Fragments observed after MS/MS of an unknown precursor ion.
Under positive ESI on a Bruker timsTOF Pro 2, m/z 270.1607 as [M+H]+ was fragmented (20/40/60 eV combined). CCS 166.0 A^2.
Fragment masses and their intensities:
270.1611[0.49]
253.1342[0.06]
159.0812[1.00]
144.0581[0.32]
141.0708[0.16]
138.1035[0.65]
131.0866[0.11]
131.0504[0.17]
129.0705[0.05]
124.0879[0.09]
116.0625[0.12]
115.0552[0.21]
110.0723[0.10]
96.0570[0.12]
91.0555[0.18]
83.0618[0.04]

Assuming [M+H]+, subtracting the adduct gives 270.1607 - 1.0073 = 269.1534 Da for the neutral.
10 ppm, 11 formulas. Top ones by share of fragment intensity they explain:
C8H21ClFN7 +1.2 ppm, 36%
C13H20FN3O2 -2.0 ppm, 35%
C16H19N3O +2.3 ppm, 77%
C14H24NO2P -3.9 ppm, 31%
Result: C16H19N3O explains the most MS/MS signal at +2.3 ppm, RDBE 9.
Fragment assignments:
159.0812 C11H11O+, loss of C5H9N3
144.0581 C8H6N3+, loss of C8H14O
138.1035 C7H12N3+, loss of C9H8O
115.0552 C9H7+, loss of C7H13N3O
91.0555 C7H7+, loss of C9H13N3O; benzyl/tropylium
Annotation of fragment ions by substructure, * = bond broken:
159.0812 *C(C)C1=Cc2ccccc2OC1
138.1035 *C(C)Nc1cnn(CC)c1
Compound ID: N-[1-(2H-chromen-3-yl)ethyl]-1-ethyl-1H-pyrazol-4-amine; molecular formula C16H19N3O; SMILES CCn1cc(NC(C)C2=Cc3ccccc3OC2)cn1
